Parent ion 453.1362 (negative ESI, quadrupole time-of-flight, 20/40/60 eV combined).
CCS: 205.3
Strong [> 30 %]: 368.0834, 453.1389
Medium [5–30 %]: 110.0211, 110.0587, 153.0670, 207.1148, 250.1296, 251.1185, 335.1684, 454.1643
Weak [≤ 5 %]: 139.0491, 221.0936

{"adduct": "[M-H]-", "formula": "C20H27ClN4O4S", "smiles": "O=C(CCN1CCCC1=O)NCCNC(=O)C1CCCN(C(=O)c2cc(Cl)cs2)C1"}
